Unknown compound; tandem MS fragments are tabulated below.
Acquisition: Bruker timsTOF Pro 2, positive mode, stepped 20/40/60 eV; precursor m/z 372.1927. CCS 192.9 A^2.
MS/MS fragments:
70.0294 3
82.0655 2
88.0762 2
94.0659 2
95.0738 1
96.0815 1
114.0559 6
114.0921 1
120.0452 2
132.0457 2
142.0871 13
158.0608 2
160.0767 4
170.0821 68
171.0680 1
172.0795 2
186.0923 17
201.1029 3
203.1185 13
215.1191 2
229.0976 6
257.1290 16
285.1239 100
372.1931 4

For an [M+H]+ ion, the uncharged species has mass 372.1927 - 1.0073 = 371.1854 Da.
Against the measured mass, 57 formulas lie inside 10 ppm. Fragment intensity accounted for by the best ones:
C20H25N3O4 +2.5 ppm, 99%
C16H29F3NO3P +4.6 ppm, 90%
C15H26ClN7O2 +4.8 ppm, 90%
C14H26N7O3P +5.3 ppm, 99%
Result: C20H25N3O4 (+2.5 ppm, RDBE 10). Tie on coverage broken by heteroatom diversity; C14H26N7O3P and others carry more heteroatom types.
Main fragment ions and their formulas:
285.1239 C16H17N2O3+, loss of morpholine (C4H9NO)
257.1290 C15H17N2O2+, loss of C5H9NO2
229.0976 C13H13N2O2+, loss of C7H13NO2
203.1185 C12H15N2O+, loss of C8H11NO3
186.0923 C12H12NO+, loss of C8H14N2O3
170.0821 C8H12NO3+, loss of C12H14N2O
160.0767 C10H10NO+, loss of C10H16N2O3
142.0871 C7H12NO2+, loss of C13H14N2O2
114.0559 C5H8NO2+, loss of C15H18N2O2
The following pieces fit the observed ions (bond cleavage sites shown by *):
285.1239 *C(=O)CCC(=O)N1CCC(c2nc3ccccc3o2)CC1
257.1290 *CCC(=O)N1CCC(c2nc3ccccc3o2)CC1
229.0976 *C(=O)N1CCC(c2nc3ccccc3o2)CC1
203.1185 *N1CCC(c2nc3ccccc3o2)CC1
The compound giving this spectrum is 1-[4-(1,3-benzoxazol-2-yl)piperidin-1-yl]-4-(morpholin-4-yl)butane-1,4-dione, C20H25N3O4, SMILES O=C(CCC(=O)N1CCC(c2nc3ccccc3o2)CC1)N1CCOCC1.
